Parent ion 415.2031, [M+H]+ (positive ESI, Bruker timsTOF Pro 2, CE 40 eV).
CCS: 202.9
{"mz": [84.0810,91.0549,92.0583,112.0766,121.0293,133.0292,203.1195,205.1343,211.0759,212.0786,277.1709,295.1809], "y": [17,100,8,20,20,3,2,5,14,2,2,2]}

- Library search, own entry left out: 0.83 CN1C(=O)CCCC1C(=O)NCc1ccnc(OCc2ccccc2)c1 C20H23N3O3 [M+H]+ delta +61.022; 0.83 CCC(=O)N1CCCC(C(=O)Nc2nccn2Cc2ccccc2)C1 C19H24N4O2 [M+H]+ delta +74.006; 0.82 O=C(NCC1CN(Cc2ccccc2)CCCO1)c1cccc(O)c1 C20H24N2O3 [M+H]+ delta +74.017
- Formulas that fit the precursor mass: C16H27FN8O2S (-0.8 ppm), C11H27F5N8OS (+2.3 ppm), C26H26N2O3 (+3.6 ppm); 112 CHNOPSFCl formulas within 10 ppm
- Empirical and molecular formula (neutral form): C26H26N2O3
- Which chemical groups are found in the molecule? amide; benzene ring; piperidine
- Structure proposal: N(C(=O)C1CCN(C(=O)c2ccccc2OCc2ccccc2)CC1)c1ccccc1
